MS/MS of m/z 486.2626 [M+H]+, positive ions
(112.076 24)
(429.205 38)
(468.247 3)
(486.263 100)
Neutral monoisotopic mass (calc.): 485.2539. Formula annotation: C27H31N7O2. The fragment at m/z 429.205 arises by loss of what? C3H7N. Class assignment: Benzene and substituted derivatives / Anilides. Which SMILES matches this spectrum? c1cccc2c1c(-c1ccnc(Nc3cc(NC(=O)C=C)c(N(C)CCNC)cc3OC)n1)cn2C. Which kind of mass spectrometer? Orbitrap ID-X. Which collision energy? NCE 20.
